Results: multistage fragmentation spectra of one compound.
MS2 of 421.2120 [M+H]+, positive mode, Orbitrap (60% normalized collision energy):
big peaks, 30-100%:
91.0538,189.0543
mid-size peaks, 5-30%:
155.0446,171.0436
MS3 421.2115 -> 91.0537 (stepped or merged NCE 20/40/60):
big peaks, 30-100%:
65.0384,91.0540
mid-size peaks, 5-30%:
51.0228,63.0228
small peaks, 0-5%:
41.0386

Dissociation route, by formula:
C25H29N2O4+ -(C18H22N2O4)-> C7H7+
- What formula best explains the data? C25H28N2O4
- Propose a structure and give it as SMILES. CC1=C(C(=O)OC2CCCC2C)C(c2ccccc2OCc2ccccc2)NC(=O)N1
